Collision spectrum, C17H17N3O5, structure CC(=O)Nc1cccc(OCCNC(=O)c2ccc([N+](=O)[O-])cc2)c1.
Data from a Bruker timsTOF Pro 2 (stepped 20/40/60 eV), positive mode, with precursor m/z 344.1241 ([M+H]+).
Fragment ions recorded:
[92.026[5] 104.026[15] 110.060[29][C6H8NO+] 120.021[4] 135.068[6][C8H9NO+] 147.069[49][C9H9NO+] 150.019[17][C7H4NO3+] 152.071[11][C8H10NO2+] 163.063[3][C9H9NO2+] 193.061[100][C9H9N2O3+] 302.115[2][C15H16N3O4+]]
Collision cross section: 174.1
